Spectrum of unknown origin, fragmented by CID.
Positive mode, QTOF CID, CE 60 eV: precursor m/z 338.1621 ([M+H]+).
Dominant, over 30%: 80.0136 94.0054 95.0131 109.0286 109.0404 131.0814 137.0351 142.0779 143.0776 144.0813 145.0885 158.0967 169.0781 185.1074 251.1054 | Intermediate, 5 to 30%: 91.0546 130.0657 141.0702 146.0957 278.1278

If [M+H]+ is correct, the neutral compound is 338.1621 - 1.0073 = 337.1548 Da.
There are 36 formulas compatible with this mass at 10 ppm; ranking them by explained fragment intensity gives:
C18H19N5O2 +2.8 ppm, 96%
C15H23N5O2S -7.2 ppm, 93%
C15H20FN5O3 -0.6 ppm, 92%
C9H21FN9O2P +2.5 ppm, 92%
C16H24N3O3P -2.1 ppm, 89%
C18H19N5O2 was retained as the molecular formula: +2.8 ppm, RDBE 12, best fragment agreement.
What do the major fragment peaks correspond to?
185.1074 C12H13N2+, loss of C6H7N3O2
169.0781 C11H9N2+, loss of C7H11N3O2
137.0351 C6H5N2O2+, loss of C12H15N3
109.0404 C5H5N2O+, loss of C13H15N3O
80.0136 C4H2NO+, loss of C14H18N4O
Interpreted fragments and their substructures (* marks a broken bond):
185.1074 *c1cc(-c2cc(C)c(C)cc2C)n[nH]1
137.0351 *C(=O)c1ccc(=O)n(C)n1
109.0404 *c1ccc(=O)n(C)n1
Record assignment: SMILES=Cc1cc(C)c(-c2cc(NC(=O)c3ccc(=O)n(C)n3)[nH]n2)cc1C; formula=C18H19N5O2
